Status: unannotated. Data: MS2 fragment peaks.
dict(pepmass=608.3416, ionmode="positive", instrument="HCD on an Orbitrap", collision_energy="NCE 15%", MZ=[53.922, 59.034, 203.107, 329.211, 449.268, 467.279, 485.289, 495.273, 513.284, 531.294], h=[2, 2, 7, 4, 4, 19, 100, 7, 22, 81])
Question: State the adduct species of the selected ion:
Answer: [M+NH4]+
Question: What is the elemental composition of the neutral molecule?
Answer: C32H46O10
Question: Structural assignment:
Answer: CC(=O)OC(C)(C)C=CC(=O)C(C)(O)C1C(O)CC2(C)C3CC=C(C(C)(C)C(=O)O)C(CC(=O)O)C3(C)C(=O)CC12C
